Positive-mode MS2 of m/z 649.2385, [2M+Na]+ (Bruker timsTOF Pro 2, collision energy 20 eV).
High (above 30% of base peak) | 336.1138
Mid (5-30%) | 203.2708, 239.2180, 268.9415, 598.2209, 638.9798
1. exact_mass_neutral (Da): 313.1249
2. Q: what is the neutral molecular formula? C17H19N3OS
3. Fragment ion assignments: 336.1138 C17H19N3NaOS+
